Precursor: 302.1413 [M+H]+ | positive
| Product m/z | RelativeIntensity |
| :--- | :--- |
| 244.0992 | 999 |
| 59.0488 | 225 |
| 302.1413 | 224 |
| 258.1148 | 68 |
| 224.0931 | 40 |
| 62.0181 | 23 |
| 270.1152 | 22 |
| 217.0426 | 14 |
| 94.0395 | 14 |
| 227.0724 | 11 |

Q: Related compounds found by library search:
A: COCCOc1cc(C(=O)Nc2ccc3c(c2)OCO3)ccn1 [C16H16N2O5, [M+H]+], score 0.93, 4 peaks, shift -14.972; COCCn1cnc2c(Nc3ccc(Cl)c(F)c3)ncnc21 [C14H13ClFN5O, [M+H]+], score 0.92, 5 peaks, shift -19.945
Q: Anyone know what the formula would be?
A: C15H16FN5O
Q: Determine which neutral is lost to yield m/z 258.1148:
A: C2H4O
Q: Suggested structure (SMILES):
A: COCCn1cnc2c(Nc3cc(F)ccc3C)ncnc21
Q: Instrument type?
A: Orbitrap ID-X
Q: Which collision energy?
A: 45% (normalized)
